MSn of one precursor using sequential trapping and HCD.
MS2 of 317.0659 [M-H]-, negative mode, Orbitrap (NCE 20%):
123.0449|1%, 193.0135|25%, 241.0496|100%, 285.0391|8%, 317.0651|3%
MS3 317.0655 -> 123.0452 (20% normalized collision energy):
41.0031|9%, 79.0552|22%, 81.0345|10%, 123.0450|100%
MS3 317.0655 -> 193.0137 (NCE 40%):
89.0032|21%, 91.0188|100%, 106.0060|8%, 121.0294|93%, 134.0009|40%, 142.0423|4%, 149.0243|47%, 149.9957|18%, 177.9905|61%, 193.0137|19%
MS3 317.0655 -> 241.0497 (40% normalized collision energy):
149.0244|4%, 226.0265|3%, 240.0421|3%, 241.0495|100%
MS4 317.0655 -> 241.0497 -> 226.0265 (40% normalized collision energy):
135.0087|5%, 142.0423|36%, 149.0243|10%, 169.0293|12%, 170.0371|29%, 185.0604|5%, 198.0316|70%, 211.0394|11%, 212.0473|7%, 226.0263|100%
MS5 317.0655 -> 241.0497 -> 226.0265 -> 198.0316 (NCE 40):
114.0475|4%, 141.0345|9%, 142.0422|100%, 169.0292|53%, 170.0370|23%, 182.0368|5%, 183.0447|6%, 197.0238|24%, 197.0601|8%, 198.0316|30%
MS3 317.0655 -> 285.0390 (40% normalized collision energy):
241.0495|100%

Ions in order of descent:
C16H13O7- -(C9H6O5)-> C7H7O2-
C16H13O7- -(C7H8O2)-> C9H5O5-
C16H13O7- -(C2H4O3)-> C14H9O4- -(CH3)-> C13H6O4- -(CO)-> C12H6O3-
C16H13O7- -(CH4O)-> C15H9O6-
{"formula": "C16H14O7", "class": "Benzophenones", "np_class": "Polyketides; Aromatic polyketides", "smiles": "c1c(C)cc(O)c(C(=O)c2c(O)cc(O)cc2C(=O)OC)c1O", "name": "methyl 2-(2,6-dihydroxy-4-methylbenzoyl)-3,5-dihydroxybenzoate", "reported_from": "Aspergillus wentii"}
